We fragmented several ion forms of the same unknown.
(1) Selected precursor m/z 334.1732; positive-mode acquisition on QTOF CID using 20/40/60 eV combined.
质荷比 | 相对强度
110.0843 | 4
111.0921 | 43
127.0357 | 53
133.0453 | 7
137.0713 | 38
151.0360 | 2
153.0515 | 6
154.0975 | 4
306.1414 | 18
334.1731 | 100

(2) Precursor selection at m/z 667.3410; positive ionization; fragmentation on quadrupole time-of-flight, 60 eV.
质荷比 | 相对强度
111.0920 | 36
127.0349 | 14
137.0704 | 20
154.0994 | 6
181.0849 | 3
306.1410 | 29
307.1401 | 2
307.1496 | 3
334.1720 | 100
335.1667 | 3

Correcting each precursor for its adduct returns 333.1659 from 334.1732 as [M+H]+; 333.1669 from 667.3410 as [2M+H]+.
- Formula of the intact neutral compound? C18H21F2N3O
- Formula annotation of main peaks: from the [2M+H]+ precursor, 334.1720 C18H22F2N3O+, 306.1410 C16H18F2N3O+, 137.0704 C7H9N2O+, 127.0349 C7H5F2+, 111.0920 C6H11N2+
- Structure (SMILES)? Cc1nn(C)c(C)c1C(=O)NCC1(c2c(F)cccc2F)CCC1
- Can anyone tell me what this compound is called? N-{[1-(2,6-difluorophenyl)cyclobutyl]methyl}-1,3,5-trimethyl-1H-pyrazole-4-carboxamide
